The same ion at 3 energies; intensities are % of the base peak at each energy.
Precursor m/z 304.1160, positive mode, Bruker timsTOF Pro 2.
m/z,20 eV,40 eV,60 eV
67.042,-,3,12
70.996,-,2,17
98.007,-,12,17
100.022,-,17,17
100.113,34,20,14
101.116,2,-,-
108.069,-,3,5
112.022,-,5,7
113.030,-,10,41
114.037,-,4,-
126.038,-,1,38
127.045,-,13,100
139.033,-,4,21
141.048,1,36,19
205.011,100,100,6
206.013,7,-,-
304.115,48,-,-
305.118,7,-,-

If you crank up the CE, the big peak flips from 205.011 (C6H9N2O2S2+) to 127.045 (C6H9NS+).
Q: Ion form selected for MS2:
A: [M+H]+
Q: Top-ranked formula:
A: C12H21N3O2S2
Q: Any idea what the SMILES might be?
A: Cc1nc(C)c(CNS(=O)(=O)N2CCC(C)CC2)s1
